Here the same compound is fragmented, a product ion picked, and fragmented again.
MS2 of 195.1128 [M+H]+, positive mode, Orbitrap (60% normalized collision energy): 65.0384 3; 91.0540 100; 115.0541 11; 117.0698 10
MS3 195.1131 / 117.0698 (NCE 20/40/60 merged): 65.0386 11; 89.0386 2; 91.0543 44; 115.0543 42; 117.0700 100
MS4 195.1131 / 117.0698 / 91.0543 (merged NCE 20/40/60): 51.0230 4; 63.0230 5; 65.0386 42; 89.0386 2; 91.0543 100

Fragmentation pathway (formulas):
C10H15N2O2+, minus CH6N2O2 gives C9H9+, minus C2H2 gives C7H7+
- MolecularFormula: C10H14N2O2
- Compound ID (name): Solriamfetol
- Deduced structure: NC(=O)OCC(N)Cc1ccccc1
